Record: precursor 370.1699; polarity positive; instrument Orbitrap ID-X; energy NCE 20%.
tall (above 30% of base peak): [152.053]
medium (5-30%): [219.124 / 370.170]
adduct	[M+H]+
formula	C19H23N5OS
fragments	219.124 C11H15N4O+, 152.053 C8H10NS+
rdbe	11
groups	amide; pyridine; pyrazole; thiazole
smiles	Cc1cc(C(=O)NC2(c3nccs3)CCCC2)c2cnn(C(C)C)c2n1
name	6-methyl-1-(propan-2-yl)-N-[1-(1,3-thiazol-2-yl)cyclopentyl]-1H-pyrazolo[3,4-b]pyridine-4-carboxamide
